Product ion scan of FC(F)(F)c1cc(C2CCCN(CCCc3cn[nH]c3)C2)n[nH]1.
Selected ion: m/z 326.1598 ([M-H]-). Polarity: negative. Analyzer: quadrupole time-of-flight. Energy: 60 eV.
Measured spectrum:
113.0208;0.09 | 131.0482;0.04 | 149.0423;0.04 | 161.0336;1.00 | 173.0216;0.09 | 174.0332;0.04 |
174.0403;0.05 | 175.0488;0.06 | 188.0445;0.06 | 202.0623;0.11 | 203.0804;0.12 | 259.1339;0.04
